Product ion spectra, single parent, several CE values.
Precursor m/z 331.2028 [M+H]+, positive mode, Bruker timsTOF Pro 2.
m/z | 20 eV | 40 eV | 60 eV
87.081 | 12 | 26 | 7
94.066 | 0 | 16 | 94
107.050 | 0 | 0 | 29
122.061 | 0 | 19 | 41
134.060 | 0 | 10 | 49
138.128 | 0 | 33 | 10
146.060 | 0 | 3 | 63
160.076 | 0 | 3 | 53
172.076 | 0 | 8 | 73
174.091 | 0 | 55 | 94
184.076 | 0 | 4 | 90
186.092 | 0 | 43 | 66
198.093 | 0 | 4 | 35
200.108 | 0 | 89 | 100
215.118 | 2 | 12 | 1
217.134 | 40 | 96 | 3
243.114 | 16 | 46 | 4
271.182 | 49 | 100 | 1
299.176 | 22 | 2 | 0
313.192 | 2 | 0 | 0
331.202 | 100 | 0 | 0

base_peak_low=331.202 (C19H27N2O3+); base_peak_high=200.108 (C13H14NO+)
Major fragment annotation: 299.176 C18H23N2O2+; 271.182 C17H23N2O+; 243.114 C14H15N2O2+; 217.134 C13H17N2O+; 215.118 C13H15N2O+; 200.108 C13H14NO+; 198.093 C13H12NO+; 186.092 C12H12NO+. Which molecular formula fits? C19H26N2O3. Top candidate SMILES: CCCC(OC)C(=O)N1CCC(c2nc3cccc(C)c3o2)CC1.
